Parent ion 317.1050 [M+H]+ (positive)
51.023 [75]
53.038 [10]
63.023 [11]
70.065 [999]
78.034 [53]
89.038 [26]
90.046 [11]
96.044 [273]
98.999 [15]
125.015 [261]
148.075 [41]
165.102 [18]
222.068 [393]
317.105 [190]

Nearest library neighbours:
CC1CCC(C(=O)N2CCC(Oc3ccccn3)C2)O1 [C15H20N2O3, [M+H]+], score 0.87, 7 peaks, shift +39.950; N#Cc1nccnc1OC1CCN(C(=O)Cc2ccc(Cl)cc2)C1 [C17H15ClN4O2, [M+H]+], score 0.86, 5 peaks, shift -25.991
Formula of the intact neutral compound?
C17H17ClN2O2
Fragment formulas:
222.068 C12H13ClNO+, 96.044 C5H6NO+, 70.065 C4H8N+
Determine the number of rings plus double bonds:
10
Which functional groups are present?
amide; benzene ring; pyridine; pyrrolidine; aryl chloride
Proposed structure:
C1CC(Oc2ccccn2)CN1C(=O)Cc1ccc(Cl)cc1
MS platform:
Orbitrap ID-X, MSn scans merged into one pseudo-MS2
Energy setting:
stepped or merged NCE 20/30/40/60
